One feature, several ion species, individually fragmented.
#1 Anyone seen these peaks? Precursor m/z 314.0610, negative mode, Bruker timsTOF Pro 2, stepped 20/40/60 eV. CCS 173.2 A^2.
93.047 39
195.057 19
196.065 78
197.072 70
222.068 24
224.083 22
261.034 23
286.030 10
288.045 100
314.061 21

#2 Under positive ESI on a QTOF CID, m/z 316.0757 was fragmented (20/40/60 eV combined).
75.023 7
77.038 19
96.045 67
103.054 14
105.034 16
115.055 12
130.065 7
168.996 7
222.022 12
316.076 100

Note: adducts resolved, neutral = 315.0683 from 314.0610 as [M-H]-; 315.0684 from 316.0757 as [M+H]+.
Which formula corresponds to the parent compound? C15H13N3O3S
Fragment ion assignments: from the [M-H]- precursor, 288.045 C13H10N3O3S-, 261.034 C12H9N2O3S-, 197.072 C12H9N2O-, 196.065 C12H8N2O-, 93.047 C5H5N2-
Inferred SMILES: C#CCNS(=O)(=O)c1cccc(C(=O)Nc2ccncc2)c1
Name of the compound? 3-[(prop-2-yn-1-yl)sulfamoyl]-N-(pyridin-4-yl)benzamide
